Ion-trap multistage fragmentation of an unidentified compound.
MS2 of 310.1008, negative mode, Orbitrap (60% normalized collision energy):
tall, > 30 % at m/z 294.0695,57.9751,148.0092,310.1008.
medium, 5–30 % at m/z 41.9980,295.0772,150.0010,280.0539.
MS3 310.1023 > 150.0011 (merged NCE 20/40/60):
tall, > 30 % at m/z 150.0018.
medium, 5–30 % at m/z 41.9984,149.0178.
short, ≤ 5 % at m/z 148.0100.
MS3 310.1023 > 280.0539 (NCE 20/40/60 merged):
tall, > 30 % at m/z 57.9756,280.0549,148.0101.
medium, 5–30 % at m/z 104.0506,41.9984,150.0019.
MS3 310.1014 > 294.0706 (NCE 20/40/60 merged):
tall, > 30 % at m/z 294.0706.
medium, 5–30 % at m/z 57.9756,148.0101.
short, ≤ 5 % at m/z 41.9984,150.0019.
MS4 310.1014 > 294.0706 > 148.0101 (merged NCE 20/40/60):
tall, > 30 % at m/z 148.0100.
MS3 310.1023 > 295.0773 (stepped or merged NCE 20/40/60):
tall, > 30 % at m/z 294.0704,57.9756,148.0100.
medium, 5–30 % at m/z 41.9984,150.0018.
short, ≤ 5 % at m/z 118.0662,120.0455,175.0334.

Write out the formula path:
C17H16N3OS- -(C2H6)-> C15H10N3OS-
C17H16N3OS- -(CH4)-> C16H12N3OS- -(C9H8NO)-> C7H4N2S-
C17H16N3OS- -(CH3)-> C16H13N3OS-
- Which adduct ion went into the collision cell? [M-H]-
- Neutral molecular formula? C17H17N3OS
- Propose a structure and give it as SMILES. c1cc(C(=O)Nc2nc3ccccc3s2)cc(C(C)(C)C)n1
